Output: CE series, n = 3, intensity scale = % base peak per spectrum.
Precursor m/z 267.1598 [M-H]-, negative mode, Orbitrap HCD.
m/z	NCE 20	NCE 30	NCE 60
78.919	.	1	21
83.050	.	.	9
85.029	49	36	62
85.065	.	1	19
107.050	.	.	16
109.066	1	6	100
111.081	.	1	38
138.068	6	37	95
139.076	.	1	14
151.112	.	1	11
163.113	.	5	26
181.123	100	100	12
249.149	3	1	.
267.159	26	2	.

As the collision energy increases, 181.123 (C11H17O2-) gives way to 109.066 (C7H9O-) as the dominant ion.
Q: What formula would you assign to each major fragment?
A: 181.123 C11H17O2-, 163.113 C11H15O-, 151.112 C10H15O-, 139.076 C8H11O2-, 138.068 C8H10O2-, 111.081 C7H11O-, 109.066 C7H9O-, 107.050 C7H7O-
Q: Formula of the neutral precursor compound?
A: C15H24O4
Q: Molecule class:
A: Lipids and lipid-like molecules > Prenol lipids > Monoterpenoids
Q: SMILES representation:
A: CC(C)C(=O)C1(C(C)CC(=O)O)CCC(C)C(=O)C1
Q: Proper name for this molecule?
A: Acoric acid
